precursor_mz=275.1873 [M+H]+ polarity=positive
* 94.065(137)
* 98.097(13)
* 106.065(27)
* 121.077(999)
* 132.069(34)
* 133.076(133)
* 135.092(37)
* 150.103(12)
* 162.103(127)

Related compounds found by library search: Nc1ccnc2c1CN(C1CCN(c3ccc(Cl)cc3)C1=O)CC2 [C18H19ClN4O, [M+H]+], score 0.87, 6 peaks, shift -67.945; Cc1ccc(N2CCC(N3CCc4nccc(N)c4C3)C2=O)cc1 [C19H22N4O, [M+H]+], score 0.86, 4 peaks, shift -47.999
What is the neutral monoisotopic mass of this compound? 274.1794
Formulas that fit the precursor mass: C12H23FN4O2 (-1.8 ppm), C15H22N4O (+2.4 ppm), C13H27N2O2P (-3.6 ppm), C14H26O5 (+7.3 ppm); 9 CHNOPSFCl formulas within 10 ppm
Best-fit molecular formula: C15H22N4O
What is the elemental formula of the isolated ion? C15H23N4O+
Key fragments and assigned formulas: 133.076 C8H9N2+, 121.077 C7H9N2+, 94.065 C6H8N+
Assigned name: 2-(4-amino-5,6,7,8-tetrahydro-1,6-naphthyridin-6-yl)-N-(cyclobutylmethyl)acetamide
SMILES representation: Nc1ccnc2c1CN(CC(=O)NCC1CCC1)CC2
Which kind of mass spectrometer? Bruker timsTOF Pro 2
Which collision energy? 40 eV
Collision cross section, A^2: 172.8
